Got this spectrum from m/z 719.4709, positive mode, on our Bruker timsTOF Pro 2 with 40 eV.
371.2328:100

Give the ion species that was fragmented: [2M+Na]+
What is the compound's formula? C20H32N2O3
